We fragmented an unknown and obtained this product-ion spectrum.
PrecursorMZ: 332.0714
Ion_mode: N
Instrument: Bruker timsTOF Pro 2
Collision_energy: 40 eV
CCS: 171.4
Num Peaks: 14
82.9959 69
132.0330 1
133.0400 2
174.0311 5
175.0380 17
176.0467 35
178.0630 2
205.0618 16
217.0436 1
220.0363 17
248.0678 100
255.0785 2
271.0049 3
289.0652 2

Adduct [M-H]- -> M = 332.0714 + 1.0073 = 333.0787 Da
75 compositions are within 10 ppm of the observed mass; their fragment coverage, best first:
C15H15N3O4S +1.0 ppm, 100%
C13H17F2N3OS2 +1.7 ppm, 100%
C13H17FNO6P +2.8 ppm, 100%
C12H13F2N3O6 +4.3 ppm, 100%
C15H15N3O4S and C12H13F2N3O6 tie on the fragments. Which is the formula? C15H15N3O4S (+1.0 ppm, RDBE 10).
Fragment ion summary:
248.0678 C11H10N3O4-, loss of C4H4S
220.0363 C9H6N3O4-, loss of C6H8S
205.0618 C10H9N2O3-, loss of C5H5NOS
176.0467 C8H6N3O2-, loss of C7H8O2S
82.9959 C4H3S-, loss of C11H11N3O4
Compound: C1(C(=O)OCC)=C(C)Nc2[nH]c(=O)[nH]c(=O)c2C1c1cccs1; Formula: C15H15N3O4S
Exact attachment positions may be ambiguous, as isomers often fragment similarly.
